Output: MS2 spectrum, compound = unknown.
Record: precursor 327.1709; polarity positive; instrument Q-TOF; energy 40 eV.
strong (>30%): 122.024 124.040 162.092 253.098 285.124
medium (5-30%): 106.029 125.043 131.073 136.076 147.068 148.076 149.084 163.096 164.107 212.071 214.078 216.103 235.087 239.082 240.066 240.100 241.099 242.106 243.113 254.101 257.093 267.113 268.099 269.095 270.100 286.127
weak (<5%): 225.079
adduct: [M+H]+
neutral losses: C3H6 (propene) to 285.124
formula: C19H22N2O3
smiles: COc1ccc2c(c1)CCCN2C(=O)c1ccc(OC(C)C)nc1
